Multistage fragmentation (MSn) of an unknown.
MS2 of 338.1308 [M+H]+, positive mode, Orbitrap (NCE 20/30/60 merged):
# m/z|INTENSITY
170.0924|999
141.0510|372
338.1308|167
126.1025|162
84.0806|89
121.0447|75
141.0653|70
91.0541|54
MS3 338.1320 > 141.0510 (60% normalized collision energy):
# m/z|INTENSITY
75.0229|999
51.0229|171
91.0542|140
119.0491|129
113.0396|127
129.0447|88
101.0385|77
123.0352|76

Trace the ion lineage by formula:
C16H18F2N3O3+ -(C8H11N3O3)-> C8H7F2+
Determine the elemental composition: C16H17F2N3O3
What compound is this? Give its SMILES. O=C(CCc1cccc(F)c1F)N1CCCC(c2n[nH]c(=O)o2)C1
